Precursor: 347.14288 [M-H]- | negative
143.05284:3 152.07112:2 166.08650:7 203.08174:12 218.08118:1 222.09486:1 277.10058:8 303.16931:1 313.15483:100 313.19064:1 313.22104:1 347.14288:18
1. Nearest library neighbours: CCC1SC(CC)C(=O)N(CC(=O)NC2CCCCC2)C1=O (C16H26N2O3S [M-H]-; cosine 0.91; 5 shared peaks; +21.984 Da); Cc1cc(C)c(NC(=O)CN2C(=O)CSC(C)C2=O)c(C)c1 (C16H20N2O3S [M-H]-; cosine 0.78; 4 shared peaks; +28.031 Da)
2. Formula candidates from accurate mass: C11H18F6N6 (+1.3 ppm), C18H24N2O3S (-1.7 ppm), C12H23F3N2O6 (-1.9 ppm), C20H25ClO3 (+2.7 ppm), C11H24N8OS2 (-3.7 ppm); 35 CHNOPSFCl formulas within 5 ppm
3. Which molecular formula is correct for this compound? C18H24N2O3S
4. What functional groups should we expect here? amide; imide; thioether; benzene ring
5. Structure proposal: C1(CC)SC(CC)C(=O)N(CC(=O)Nc2cccc(C)c2C)C1=O
6. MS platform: Orbitrap ID-X
7. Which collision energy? 20% (normalized)
